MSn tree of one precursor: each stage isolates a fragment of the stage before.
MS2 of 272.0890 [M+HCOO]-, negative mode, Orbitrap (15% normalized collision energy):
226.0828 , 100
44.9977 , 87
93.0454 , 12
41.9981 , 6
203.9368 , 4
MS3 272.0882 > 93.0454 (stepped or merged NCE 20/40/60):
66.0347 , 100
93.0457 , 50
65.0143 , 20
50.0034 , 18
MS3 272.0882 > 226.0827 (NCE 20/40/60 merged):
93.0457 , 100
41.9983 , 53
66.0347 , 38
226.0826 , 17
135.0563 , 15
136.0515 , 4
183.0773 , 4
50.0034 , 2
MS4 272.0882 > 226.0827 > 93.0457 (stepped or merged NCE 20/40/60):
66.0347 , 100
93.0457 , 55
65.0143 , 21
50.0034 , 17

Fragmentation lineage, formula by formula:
C10H14N3O6- -(C5H9NO6)-> C5H5N2-
C10H14N3O6- -(CH2O2)-> C9H12N3O4- -(C4H7NO4)-> C5H5N2-
{"formula": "C9H13N3O4", "class": "Pyrimidine 2-deoxyribonucleosides", "smiles": "C1(CO)OC(n2ccc(N)nc2=O)CC1O"}
